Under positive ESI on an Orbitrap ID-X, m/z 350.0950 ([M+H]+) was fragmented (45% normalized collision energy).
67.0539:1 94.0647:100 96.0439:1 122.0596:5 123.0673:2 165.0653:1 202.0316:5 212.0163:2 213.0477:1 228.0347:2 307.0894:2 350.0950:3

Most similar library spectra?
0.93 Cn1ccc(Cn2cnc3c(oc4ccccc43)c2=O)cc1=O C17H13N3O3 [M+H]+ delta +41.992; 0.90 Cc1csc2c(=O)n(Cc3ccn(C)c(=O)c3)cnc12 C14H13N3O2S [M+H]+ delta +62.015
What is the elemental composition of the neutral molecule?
C19H15N3O2S
Which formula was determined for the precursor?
C19H16N3O2S+
Tentative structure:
c1(=O)c2sc(-c3ccccc3)cc2ncn1Cc1ccn(C)c(=O)c1
